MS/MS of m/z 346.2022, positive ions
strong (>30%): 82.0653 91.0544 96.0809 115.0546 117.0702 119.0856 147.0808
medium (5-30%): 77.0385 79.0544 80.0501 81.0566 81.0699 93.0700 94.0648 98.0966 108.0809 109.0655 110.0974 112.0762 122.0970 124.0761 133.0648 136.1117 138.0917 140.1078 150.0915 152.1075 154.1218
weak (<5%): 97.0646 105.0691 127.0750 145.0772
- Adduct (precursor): [M+H]+
- Which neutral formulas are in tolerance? C15H30F3NO2S (0.0 ppm), C13H24F5N5 (-0.8 ppm), C20H27NO4 (+2.7 ppm), C18H32FNS2 (-3.2 ppm); 28 CHNOPSFCl formulas within 10 ppm
- Formula: C20H27NO4
- Which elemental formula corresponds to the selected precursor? C20H28NO4+
- Translate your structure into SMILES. C1CC2(CCN1C(=O)COc1ccc3c(c1)CCC3)CC(O)CCO2
- Which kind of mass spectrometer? Bruker timsTOF Pro 2
- Collision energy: 60 eV
- CCS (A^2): 192.0
